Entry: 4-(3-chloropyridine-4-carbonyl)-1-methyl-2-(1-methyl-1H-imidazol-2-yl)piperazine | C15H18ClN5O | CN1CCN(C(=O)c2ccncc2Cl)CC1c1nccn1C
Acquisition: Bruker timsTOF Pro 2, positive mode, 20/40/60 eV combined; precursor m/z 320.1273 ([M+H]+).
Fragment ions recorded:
83.060 [100] (C4H7N2+), 98.084 [59] (C5H10N2+), 111.995 [24] (C5H3ClN+), 139.990 [42] (C6H3ClNO+), 238.075 [65] (C11H13ClN3O+), 320.127 [30] (C15H19ClN5O+)
CCS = 167.4
